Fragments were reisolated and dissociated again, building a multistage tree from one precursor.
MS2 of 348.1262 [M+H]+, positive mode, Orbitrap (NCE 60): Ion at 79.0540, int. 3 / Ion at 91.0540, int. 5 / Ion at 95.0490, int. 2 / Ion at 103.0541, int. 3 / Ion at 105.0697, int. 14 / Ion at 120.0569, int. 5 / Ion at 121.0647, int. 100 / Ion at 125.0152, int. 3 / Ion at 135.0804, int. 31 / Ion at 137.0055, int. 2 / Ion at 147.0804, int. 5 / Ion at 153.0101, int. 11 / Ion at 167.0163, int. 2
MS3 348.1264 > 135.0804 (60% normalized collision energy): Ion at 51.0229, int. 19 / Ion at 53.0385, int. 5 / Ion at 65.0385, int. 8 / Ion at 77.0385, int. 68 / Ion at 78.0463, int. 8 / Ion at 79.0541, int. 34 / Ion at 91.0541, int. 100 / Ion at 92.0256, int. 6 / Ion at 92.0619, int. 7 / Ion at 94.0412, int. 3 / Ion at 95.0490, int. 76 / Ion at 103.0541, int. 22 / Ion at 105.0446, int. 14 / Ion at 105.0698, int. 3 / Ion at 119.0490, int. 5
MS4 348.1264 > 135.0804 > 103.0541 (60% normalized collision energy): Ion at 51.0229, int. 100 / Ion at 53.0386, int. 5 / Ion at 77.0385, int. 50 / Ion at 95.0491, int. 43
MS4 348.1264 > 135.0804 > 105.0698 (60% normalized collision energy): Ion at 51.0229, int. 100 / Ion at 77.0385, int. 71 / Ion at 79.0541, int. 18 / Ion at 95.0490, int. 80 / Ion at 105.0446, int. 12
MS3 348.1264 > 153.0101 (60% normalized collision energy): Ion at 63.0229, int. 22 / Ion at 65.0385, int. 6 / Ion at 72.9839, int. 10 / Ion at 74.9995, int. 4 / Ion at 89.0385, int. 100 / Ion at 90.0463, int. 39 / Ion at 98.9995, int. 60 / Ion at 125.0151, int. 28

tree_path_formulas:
C18H22NO4S+ -(C9H11NO3S)-> C9H11O+ -(CH4O)-> C8H7+
C18H22NO4S+ -(C9H11NO3S)-> C9H11O+ -(CH2O)-> C8H9+
formula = C18H21NO4S
name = N-[3-hydroxy-1-(4-methoxyphenyl)propyl]-4H,6H,7H-thieno[3,2-c]pyran-2-carboxamide
smiles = c1(C(CCO)NC(=O)c2cc3c(s2)CCOC3)ccc(OC)cc1
